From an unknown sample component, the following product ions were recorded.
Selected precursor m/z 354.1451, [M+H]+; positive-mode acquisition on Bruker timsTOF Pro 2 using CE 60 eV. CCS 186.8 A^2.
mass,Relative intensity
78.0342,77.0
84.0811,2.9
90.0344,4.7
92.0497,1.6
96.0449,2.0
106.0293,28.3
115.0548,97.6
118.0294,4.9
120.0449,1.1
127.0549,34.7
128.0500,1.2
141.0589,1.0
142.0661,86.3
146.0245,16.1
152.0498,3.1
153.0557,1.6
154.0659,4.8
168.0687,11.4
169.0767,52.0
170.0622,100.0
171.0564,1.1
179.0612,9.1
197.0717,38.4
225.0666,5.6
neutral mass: 353.1376
precursor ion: C19H20N3O4+
fragments: 197.0717 C12H9N2O+, 170.0622 C11H8NO+, 169.0767 C11H9N2+, 168.0687 C11H8N2+, 146.0245 C8H4NO2+, 142.0661 C10H8N+, 106.0293 C6H4NO+, 78.0342 C5H4N+
formula: C19H19N3O4
rdbe: 12
smiles: O=C(Nc1cccc(C(=O)N2CCCCC2C(=O)O)c1)c1ccccn1
